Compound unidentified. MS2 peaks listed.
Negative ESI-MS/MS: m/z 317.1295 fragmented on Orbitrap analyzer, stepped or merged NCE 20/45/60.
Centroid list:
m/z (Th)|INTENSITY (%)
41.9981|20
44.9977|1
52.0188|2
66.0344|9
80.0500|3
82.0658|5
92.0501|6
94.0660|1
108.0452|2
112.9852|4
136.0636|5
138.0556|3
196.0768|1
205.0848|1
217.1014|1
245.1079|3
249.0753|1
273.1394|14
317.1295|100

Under [M-H]-, neutral M equals 317.1295 + 1.0073 = 318.1368 Da.
We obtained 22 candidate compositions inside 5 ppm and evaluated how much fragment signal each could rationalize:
C20H18N2O2 -0.2 ppm, 92%
C11H20FN6O2P -0.5 ppm, 94%
C10H16F2N8O2 +1.1 ppm, 94%
C12H22N4O4S +1.9 ppm, 94%
C17H19FN2O3 -3.8 ppm, 87%
Tie-break: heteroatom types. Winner C20H18N2O2 (-0.2 ppm, RDBE 13); runner-up C10H16F2N8O2 needs more element kinds.
How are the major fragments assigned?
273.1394 C19H17N2-, loss of CO2
136.0636 C7H8N2O-, loss of C13H9O
92.0501 C6H6N-, loss of C14H11NO2
66.0344 C4H4N-, loss of C16H13NO2
41.9981 CNO-, loss of C19H17NO; cyanate
Parts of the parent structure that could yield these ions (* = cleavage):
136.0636 *Nc1onc2c1CCCC2
Hence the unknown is O=C(Nc1onc2c1CCCC2)c1ccc(-c2ccccc2)cc1, corresponding to C20H18N2O2.
